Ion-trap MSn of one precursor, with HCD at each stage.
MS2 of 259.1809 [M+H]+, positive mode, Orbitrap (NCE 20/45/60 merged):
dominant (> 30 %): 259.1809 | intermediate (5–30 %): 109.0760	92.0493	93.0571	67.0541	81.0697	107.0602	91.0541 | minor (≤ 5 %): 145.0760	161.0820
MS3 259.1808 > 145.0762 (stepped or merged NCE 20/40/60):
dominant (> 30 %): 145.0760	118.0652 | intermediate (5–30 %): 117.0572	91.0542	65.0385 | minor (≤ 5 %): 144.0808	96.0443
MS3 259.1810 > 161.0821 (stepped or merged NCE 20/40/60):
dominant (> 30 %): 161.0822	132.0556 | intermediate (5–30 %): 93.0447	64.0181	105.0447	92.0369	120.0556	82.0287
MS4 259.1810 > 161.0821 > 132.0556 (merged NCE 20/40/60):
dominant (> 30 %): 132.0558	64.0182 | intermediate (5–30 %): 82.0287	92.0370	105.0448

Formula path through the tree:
C16H23N2O+ -(C7H14O)-> C9H9N2+
formula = C16H22N2O
smiles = O=C(NCc1cccnc1)C1CC1C1CCCCC1
